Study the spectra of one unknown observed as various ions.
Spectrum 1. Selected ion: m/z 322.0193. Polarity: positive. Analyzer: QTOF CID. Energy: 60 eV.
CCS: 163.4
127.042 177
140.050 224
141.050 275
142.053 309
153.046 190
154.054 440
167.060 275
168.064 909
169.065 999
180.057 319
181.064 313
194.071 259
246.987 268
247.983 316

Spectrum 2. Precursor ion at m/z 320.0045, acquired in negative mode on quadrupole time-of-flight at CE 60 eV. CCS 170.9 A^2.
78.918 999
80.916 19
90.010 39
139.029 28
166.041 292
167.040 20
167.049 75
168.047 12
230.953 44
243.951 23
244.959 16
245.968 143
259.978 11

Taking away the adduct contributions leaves 321.0120 from 322.0193 as [M+H]+, 321.0118 from 320.0045 as [M-H]-.
Q: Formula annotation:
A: C13H12BrN3O2
Q: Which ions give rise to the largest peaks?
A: from the [M+H]+ precursor, 247.983 C10H7BrN3+, 246.987 C11H8BrN2+, 180.057 C11H6N3+, 167.060 C11H7N2+, 154.054 C10H6N2+
Q: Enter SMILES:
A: N#Cc1cnc2c(Br)cccc2c1NCC(O)CO
Q: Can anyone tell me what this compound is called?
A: 8-bromo-4-[(2,3-dihydroxypropyl)amino]quinoline-3-carbonitrile
